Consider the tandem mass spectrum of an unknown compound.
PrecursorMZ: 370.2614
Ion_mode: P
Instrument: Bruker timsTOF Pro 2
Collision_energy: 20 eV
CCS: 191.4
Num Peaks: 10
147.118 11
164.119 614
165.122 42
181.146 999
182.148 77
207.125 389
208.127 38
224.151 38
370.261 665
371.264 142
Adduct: [M+H]+
Formula: C21H31N5O
Smiles: Cc1ccccc1CC(C)(C)NC(=O)NC1CCCN(c2cnn(C)c2)C1
